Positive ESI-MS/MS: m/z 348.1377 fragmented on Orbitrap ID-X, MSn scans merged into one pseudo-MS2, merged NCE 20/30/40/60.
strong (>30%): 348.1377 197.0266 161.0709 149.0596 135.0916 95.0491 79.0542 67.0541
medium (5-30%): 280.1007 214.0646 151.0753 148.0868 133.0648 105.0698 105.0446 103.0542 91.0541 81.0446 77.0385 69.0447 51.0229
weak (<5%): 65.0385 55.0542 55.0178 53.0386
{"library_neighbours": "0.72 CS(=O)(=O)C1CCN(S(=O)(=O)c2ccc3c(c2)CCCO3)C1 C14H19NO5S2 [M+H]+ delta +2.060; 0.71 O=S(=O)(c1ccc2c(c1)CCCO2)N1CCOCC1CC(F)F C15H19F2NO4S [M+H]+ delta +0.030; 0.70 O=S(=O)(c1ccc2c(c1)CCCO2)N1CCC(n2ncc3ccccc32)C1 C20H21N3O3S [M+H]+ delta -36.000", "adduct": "[M+H]+", "neutral_mass": "347.1304", "candidate_formulas": "C11H20F3N3O6 (0.0 ppm), C17H21N3O3S (+0.2 ppm), C14H25ClF3NOS (+1.9 ppm), C12H24F3N3OS2 (-2.5 ppm), C12H22ClN7OS (+2.6 ppm); 37 CHNOPSFCl formulas within 5 ppm", "formula": "C17H21N3O3S", "precursor_ion": "C17H22N3O3S+", "fragments": "214.0646 C8H12N3O2S+; 197.0266 C9H9O3S+; 135.0916 C8H11N2+; 79.0542 C6H7+; 67.0541 C5H7+", "rdbe": "9", "groups": "sulfonamide, benzene ring, pyrazole", "smiles": "CC1Cc2cc(S(=O)(=O)NC3CC(Cn4cccn4)C3)ccc2O1"}
